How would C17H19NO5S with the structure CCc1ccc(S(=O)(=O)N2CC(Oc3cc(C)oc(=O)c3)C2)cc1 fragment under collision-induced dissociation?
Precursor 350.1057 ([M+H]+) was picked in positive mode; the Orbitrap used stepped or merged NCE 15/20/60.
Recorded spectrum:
# s (over 30%)
169.032 [C8H9O2S+] 224.074 [C11H14NO2S+] 79.054 [C6H7+] 105.069 [C8H9+]
# m (5 to 30%)
123.080 [C8H11O+] 103.054 [C8H7+] 350.105 [C17H20NO5S+] 95.049 [C6H7O+]
# w (up to 5%)
295.064 91.054 [C7H7+]
